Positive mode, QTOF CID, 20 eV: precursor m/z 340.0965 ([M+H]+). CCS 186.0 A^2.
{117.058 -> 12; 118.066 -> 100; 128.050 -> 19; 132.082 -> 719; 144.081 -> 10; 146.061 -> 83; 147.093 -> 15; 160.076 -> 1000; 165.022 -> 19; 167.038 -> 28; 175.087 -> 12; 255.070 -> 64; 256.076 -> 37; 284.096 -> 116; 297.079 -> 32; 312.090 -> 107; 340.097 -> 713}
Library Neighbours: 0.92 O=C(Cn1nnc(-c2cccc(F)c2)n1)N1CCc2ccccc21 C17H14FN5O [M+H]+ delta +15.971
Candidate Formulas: C17H14ClN5O (+1.6 ppm), C12H14ClF4N5 (+5.4 ppm), C14H20ClF2NO2S (+6.2 ppm), C20H12F3NO (+6.3 ppm); 85 CHNOPSFCl formulas within 10 ppm
Formula: C17H14ClN5O
Rdbe: 13
Smiles: O=C(Cn1nnc(-c2cccc(Cl)c2)n1)N1CCc2ccccc21
